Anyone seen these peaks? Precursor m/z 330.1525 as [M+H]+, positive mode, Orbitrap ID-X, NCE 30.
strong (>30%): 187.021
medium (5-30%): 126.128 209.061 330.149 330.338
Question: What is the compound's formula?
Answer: C19H23NO2S
Question: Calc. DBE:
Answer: 9
Question: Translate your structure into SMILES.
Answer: O=C(NCC(O)C1CCCCC1)c1ccc(-c2ccsc2)cc1
